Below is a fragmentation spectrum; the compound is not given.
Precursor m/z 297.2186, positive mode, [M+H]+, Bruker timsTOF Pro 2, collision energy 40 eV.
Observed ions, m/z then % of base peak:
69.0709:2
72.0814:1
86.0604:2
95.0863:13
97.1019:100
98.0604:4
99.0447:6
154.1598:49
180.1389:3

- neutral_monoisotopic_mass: 296.2100
- Which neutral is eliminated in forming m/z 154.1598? C6H9NO3
- Formula: C16H28N2O3
- RDB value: 4
- Which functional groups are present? urea
- What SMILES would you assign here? O=C(NCC1COCCO1)N(CC1CCCCC1)C1CC1
- Name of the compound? 1-(cyclohexylmethyl)-1-cyclopropyl-3-[(1,4-dioxan-2-yl)methyl]urea
